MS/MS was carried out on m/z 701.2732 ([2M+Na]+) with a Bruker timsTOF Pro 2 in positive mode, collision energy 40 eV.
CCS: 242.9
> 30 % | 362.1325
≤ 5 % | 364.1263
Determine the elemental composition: C13H23F2N3O3S
What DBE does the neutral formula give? 3
